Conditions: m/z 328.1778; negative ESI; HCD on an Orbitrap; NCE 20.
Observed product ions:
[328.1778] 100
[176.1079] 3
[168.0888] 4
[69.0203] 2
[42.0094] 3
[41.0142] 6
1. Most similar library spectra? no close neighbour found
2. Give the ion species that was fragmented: [M-H]-
3. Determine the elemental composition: C17H23N5O2
4. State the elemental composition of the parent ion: C17H22N5O2-
5. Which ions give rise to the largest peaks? 168.0888 C6H10N5O-
6. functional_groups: amide; alcohol; benzene ring; piperidine
7. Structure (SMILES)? CCC(CC(=O)N1CCC(O)(c2nn[nH]n2)CC1)c1ccccc1
